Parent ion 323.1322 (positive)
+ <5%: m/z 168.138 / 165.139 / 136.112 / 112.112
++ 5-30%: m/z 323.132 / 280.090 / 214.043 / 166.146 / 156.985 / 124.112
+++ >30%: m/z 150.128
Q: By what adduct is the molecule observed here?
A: [M+H]+
Q: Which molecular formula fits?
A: C17H20ClFN2O
Q: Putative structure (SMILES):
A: O=C(c1ccc(F)cc1Cl)N1CC(N2CC3CCCC3C2)C1
Q: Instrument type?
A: Orbitrap ID-X
Q: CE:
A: 30% (normalized)
